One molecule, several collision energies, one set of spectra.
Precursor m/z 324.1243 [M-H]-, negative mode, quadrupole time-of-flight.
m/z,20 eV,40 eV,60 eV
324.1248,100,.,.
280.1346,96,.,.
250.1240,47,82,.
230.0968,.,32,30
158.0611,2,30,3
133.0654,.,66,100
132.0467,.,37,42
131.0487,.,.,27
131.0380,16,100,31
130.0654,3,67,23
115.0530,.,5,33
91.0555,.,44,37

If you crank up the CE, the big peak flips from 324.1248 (C19H18NO4-) to 133.0654 (C9H9O-).
Question: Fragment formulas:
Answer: 280.1346 C18H18NO2-, 250.1240 C17H16NO-, 230.0968 C17H12N-, 158.0611 C10H8NO-, 133.0654 C9H9O-, 132.0467 C8H6NO-, 131.0487 C9H7O-, 131.0380 C8H5NO-
Question: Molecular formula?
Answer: C19H19NO4
Question: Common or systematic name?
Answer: 2-[2-(methoxymethyl)benzoyl]-1,2,3,4-tetrahydroisoquinoline-5-carboxylic acid
Question: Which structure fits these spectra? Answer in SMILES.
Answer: COCc1ccccc1C(=O)N1CCc2c(cccc2C(=O)O)C1
